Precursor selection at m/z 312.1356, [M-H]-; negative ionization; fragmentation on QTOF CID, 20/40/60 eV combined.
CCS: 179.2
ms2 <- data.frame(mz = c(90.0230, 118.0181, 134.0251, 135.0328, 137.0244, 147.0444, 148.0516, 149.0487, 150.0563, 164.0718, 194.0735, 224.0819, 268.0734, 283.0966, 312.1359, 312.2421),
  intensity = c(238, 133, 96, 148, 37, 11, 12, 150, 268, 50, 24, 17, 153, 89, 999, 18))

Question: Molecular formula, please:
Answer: C17H19N3O3
Question: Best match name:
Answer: 4-cyano-N-[(4-ethoxy-3-methoxyphenyl)methyl]-N-methyl-1H-pyrrole-2-carboxamide
Question: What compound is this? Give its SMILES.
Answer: C(C)Oc1ccc(CN(C)C(=O)c2cc(C#N)c[nH]2)cc1OC
